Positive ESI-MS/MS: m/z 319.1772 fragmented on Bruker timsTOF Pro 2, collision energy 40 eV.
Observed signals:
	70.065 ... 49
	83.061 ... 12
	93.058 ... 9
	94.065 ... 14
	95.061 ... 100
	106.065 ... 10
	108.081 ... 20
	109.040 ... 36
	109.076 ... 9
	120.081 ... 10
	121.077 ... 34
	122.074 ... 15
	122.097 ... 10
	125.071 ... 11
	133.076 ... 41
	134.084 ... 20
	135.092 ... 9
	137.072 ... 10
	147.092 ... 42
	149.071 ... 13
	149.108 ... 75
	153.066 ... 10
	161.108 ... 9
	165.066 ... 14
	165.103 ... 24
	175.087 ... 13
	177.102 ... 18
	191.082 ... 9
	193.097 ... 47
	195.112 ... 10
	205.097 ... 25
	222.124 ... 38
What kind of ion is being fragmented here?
[M+H]+
MolecularFormula:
C16H22N4O3
Propose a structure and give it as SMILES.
Cn1nccc1C1OCCCC1C(=O)N1CC(=O)N(C2CC2)C1
